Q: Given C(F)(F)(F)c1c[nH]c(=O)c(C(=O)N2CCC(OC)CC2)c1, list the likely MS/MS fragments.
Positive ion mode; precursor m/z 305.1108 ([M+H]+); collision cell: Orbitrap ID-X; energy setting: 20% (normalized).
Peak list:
Major (30-100%): [219.038 [C8H6F3N2O2+] 273.085 [C12H12F3N2O2+] 305.111 [C13H16F3N2O3+]]
Moderate (5-30%): [67.054 [C5H7+] 84.081 [C5H10N+] 208.022]
Minor (0-5%): [204.027 [C8H5F3NO2+] 207.038 [C7H6F3N2O2+]]
